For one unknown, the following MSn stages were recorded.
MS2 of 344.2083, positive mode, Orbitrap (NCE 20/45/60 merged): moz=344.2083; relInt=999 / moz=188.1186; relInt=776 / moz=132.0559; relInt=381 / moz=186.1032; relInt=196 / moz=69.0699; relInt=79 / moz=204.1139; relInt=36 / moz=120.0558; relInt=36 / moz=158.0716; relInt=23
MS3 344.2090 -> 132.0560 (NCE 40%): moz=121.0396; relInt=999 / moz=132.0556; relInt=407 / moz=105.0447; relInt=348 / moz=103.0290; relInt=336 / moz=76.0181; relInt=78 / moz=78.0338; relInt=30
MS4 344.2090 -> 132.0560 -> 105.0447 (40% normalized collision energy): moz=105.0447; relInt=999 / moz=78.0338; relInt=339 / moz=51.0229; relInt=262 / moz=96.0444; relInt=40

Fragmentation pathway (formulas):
C18H26N5O2+ -(C11H20N2O2)-> C7H6N3+ -(CHN)-> C6H5N2+
Fragmented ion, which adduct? [M+H]+. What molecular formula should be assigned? C18H25N5O2. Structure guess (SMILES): CCCCN(C)C(=O)c1nc(-c2ccnc(N3CCCCC3)c2)no1. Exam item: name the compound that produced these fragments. N-BUTYL-N-METHYL-3-[2-(PIPERIDIN-1-YL)PYRIDIN-4-YL]-1,2,4-OXADIAZOLE-5-CARBOXAMIDE.
